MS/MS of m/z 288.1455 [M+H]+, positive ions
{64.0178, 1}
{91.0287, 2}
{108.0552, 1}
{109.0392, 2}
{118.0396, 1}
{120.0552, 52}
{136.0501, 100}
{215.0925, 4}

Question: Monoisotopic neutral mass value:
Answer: 287.1382
Question: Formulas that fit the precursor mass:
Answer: C14H17N5O2 (0.0 ppm), C10H22FNO7 (+0.7 ppm), C9H17F4N5O (+4.5 ppm), C13H21NO6 (+4.7 ppm); 10 CHNOPSFCl formulas within 5 ppm
Question: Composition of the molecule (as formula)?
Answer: C14H17N5O2
Question: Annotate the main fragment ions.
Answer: 215.0925 C11H11N4O+, 120.0552 C6H6N3+
Question: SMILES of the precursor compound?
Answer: CN(C)C(=O)C1CCCN1C(=O)c1nccn2ccnc12
Question: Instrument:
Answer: Orbitrap ID-X
Question: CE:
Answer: NCE 60
